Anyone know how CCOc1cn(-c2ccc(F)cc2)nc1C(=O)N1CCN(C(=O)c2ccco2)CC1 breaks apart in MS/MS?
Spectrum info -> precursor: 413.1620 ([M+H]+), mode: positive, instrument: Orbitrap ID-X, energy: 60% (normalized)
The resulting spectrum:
BEGIN PEAKS
(215.0613, 100) C12H8FN2O+
(122.0398, 73)
(205.0405, 54) C10H6FN2O2+
(205.0768, 24) C11H10FN2O+
(223.0511, 24)
(178.0659, 22)
(233.0719, 18) C12H10FN2O2+
(56.0493, 16) C3H6N+
(110.0397, 11)
(177.0820, 11) C10H10FN2+
(150.0711, 10)
(124.0554, 7)
(84.0442, 5) C4H6NO+
(123.0349, 5)
(111.0476, 4)
(160.0553, 4)
END PEAKS
